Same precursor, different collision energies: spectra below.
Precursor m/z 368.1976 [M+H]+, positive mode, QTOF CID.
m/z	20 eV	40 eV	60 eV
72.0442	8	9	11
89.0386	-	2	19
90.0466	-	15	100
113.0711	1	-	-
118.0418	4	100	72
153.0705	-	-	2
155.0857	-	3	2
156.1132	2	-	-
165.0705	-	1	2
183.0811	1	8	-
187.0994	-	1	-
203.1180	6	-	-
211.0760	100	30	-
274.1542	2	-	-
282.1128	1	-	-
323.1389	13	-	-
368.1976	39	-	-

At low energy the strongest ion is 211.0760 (C14H11O2+), but at high energy 90.0466 (C7H6+) outgrows it.
Fragments	323.1389 C19H19N2O3+, 211.0760 C14H11O2+, 90.0466 C7H6+, 89.0386 C7H5+, 72.0442 C3H6NO+
Formula	C21H25N3O3
Smiles	CN(C)C(=O)N1CCN(C(=O)c2ccc(COc3ccccc3)cc2)CC1
